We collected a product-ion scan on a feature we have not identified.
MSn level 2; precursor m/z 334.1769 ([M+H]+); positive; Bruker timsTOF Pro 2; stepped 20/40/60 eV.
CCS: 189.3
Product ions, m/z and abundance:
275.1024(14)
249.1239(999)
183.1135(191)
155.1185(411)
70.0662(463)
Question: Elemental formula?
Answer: C17H23N3O4
Question: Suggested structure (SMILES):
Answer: O=C(O)c1ccc(NC(=O)C2CCCN2C(=O)NC(C)C)cc1C
